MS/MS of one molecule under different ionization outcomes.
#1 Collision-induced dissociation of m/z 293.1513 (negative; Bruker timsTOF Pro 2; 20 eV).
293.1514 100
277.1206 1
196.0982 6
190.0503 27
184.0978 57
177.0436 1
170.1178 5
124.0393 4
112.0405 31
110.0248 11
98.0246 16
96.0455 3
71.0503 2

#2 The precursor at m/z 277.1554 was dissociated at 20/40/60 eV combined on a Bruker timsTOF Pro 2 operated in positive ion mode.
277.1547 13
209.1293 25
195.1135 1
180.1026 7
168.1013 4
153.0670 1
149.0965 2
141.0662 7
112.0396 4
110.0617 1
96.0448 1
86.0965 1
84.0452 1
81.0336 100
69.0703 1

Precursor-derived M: 294.1586 from 293.1513 as [M-H]-, 294.1587 from 277.1554 as [M+H-H2O]+.
Neutral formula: C15H22N2O4
Q: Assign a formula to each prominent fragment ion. from the [M+H-H2O]+ precursor, 209.1293 C11H17N2O2+; 180.1026 C10H14NO2+; 168.1013 C9H14NO2+; 141.0662 C6H9N2O2+; 81.0336 C5H5O+
Report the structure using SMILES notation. CCC(C)(O)CNC(=O)C1CC(=O)N(Cc2ccco2)C1
Record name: 1-[(furan-2-yl)methyl]-N-(2-hydroxy-2-methylbutyl)-5-oxopyrrolidine-3-carboxamide
